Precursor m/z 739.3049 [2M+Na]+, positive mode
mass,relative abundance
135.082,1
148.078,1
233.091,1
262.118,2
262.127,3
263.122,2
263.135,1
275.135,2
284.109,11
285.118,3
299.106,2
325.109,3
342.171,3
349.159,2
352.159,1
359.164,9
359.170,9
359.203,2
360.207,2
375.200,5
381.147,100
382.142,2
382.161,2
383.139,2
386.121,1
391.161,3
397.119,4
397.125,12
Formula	C17H22N6OS
Smiles	CCN(CC)c1ccc(-c2nnc(SCc3nc(C)no3)n2C)cc1
Name	N,N-diethyl-4-(4-methyl-5-{[(3-methyl-1,2,4-oxadiazol-5-yl)methyl]sulfanyl}-4H-1,2,4-triazol-3-yl)aniline
Instrument	Bruker timsTOF Pro 2
Collision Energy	20/40/60 eV combined
Ccs	268.1
